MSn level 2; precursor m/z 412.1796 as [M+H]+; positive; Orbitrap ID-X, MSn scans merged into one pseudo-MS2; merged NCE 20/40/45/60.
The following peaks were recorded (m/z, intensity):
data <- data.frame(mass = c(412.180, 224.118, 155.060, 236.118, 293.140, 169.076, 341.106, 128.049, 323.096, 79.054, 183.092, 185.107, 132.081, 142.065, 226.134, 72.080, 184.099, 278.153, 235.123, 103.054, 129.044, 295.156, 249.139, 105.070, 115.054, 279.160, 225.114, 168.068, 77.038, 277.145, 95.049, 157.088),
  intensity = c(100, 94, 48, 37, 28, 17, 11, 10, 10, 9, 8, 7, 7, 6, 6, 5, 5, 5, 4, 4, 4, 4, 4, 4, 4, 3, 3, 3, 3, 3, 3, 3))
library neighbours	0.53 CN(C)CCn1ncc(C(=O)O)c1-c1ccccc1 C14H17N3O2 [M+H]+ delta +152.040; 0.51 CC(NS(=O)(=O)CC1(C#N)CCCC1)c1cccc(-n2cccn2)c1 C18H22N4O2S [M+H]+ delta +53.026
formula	C21H25N5O2S
smiles	CCc1ccc(-c2ccc(-n3nc(C)c(S(=O)(=O)N4CCCC4)c3C)nn2)cc1
name	3-[3,5-DIMETHYL-4-(PYRROLIDINE-1-SULFONYL)-1H-PYRAZOL-1-YL]-6-(4-ETHYLPHENYL)PYRIDAZINE
